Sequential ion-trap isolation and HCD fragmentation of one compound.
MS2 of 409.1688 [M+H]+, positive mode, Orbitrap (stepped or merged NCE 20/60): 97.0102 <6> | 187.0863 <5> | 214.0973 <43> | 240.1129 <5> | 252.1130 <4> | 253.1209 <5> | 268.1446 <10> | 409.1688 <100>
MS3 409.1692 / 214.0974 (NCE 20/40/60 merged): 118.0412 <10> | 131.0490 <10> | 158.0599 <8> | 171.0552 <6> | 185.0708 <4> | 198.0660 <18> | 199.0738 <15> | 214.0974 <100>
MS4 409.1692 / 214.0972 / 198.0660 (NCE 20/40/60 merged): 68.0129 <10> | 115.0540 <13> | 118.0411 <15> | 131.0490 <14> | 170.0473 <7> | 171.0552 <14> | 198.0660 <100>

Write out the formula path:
C22H25N4O2S+, minus C10H13NOS gives C12H12N3O+, minus CH4 gives C11H8N3O+
FORMULA: C22H24N4O2S
SMILES: COc1ccccc1-c1ccc(N2CCC(NC(=O)Cc3ccsc3)CC2)nn1
